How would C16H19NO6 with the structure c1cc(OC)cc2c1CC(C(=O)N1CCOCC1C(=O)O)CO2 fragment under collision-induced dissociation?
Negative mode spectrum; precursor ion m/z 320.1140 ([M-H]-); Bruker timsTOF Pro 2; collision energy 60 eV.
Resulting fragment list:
| m/z | rel. int. | ion |
|---|---|---|
| 133.0296 | 100 | C8H5O2- |
| 148.0523 | 37 | C9H8O2- |
| 163.0764 | 22 | C10H11O2- |
| 147.0450 | 9 | C9H7O2- |
| 105.0345 | 7 | C7H5O- |
| 146.0368 | 5 | C9H6O2- |
| 174.0310 | 3 | C10H6O3- |
